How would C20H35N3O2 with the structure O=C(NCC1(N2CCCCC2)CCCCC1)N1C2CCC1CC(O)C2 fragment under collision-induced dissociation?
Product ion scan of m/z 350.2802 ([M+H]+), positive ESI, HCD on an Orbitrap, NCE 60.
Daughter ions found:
Strong (above 30% of base peak)	93.0698 [C7H9+]
Medium (5-30%)	86.0964 [C5H12N+]; 91.0542 [C7H7+]; 95.0492 [C6H7O+]; 128.1070 [C7H14NO+]; 136.0758 [C8H10NO+]; 154.0863 [C8H12NO2+]
Weak (below 5%)	67.0542 [C5H7+]; 82.0651 [C5H8N+]; 95.0855 [C7H11+]; 110.0601 [C6H8NO+]; 111.0805 [C7H11O+]; 112.0757 [C6H10NO+]; 265.1913 [C15H25N2O2+]
